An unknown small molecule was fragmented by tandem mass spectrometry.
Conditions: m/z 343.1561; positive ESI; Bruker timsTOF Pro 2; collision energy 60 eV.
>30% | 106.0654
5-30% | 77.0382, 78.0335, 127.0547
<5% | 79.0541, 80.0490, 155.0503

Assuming [M+H]+, subtracting the adduct gives 343.1561 - 1.0073 = 342.1488 Da for the neutral.
formula_candidates=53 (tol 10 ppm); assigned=C21H18N4O; error=+2.2 ppm; rdbe=15
Main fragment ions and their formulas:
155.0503 C11H7O+, loss of C10H12N4
127.0547 C10H7+, loss of C11H12N4O
106.0654 C7H8N+, loss of C14H11N3O
78.0335 C5H4N+, loss of C16H15N3O
77.0382 C6H5+, loss of C15H14N4O; phenyl
Structural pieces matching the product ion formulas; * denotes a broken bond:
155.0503 *C(=O)c1cccc2ccccc12
127.0547 *c1cccc2ccccc12
106.0654 *CCc1ccncc1
78.0335 *c1ccncc1
The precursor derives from N-{1-[2-(pyridin-4-yl)ethyl]-1H-pyrazol-3-yl}naphthalene-1-carboxamide (C21H18N4O), SMILES O=C(Nc1ccn(CCc2ccncc2)n1)c1cccc2ccccc12.
